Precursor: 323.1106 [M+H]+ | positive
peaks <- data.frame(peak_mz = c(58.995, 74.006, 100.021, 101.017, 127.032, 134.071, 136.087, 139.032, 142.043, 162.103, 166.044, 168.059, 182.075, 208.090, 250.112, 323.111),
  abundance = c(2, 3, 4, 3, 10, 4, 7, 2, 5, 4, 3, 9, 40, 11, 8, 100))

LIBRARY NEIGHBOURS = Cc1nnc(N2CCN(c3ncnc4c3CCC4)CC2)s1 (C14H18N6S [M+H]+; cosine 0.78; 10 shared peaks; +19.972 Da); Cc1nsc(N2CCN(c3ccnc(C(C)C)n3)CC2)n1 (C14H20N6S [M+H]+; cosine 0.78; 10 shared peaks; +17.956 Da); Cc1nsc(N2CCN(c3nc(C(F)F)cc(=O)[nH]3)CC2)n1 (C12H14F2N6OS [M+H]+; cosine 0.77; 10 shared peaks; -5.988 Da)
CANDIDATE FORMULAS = C13H18N6S2 (-0.4 ppm), C12H19F5O2S (+2.3 ppm), C9H18ClF3N4O3 (+4.3 ppm); 32 CHNOPSFCl formulas within 5 ppm
FORMULA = C13H18N6S2
PRECURSOR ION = C13H19N6S2+
FRAGMENTS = 208.090 C10H14N3S+, 182.075 C8H12N3S+, 168.059 C7H10N3S+, 162.103 C9H12N3+, 142.043 C5H8N3S+, 136.087 C7H10N3+, 134.071 C7H8N3+, 127.032 C5H7N2S+
SMILES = c1(SC)nc(C)cc(N2CCN(c3nc(C)ns3)CC2)n1
INSTRUMENT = Orbitrap ID-X
COLLISION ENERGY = NCE 20/45/60 merged
